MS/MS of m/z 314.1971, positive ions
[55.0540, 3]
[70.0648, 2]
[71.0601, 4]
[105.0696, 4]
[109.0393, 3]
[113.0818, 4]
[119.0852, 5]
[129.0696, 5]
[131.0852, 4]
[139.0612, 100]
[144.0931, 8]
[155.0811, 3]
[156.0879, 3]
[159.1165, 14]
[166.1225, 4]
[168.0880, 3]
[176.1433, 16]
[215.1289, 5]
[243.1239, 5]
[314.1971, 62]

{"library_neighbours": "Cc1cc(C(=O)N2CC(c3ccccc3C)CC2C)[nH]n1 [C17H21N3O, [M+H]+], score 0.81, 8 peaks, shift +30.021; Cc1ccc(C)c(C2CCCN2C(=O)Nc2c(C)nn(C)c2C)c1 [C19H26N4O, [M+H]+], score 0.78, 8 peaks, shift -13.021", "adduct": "[M+H]+", "formula": "C17H23N5O", "fragments": "176.1433 C12H18N+; 159.1165 C12H15+; 144.0931 C11H12+; 139.0612 C5H7N4O+; 119.0852 C9H11+", "smiles": "Cc1ccc(C2CCN(C(=O)Nc3nc(C)n(C)n3)C2)c(C)c1", "instrument": "Orbitrap ID-X", "collision_energy": "NCE 20/45/60 merged"}
